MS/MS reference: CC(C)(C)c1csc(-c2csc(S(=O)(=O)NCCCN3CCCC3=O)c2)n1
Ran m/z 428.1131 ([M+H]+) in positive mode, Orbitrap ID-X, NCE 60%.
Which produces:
303.029;3 (C11H15N2O2S3+)
254.984;6 (C10H9NOS3+)
242.012;2 (C10H12NS3+)
224.056;27 (C11H14NS2+)
222.041;6 (C11H12NS2+)
207.017;2 (C10H9NS2+)
126.091;50 (C7H12NO+)
125.107;98 (C7H13N2+)
98.060;100 (C5H8NO+)
97.076;3 (C5H9N2+)
70.065;18 (C4H8N+)
69.033;7 (C4H5O+)
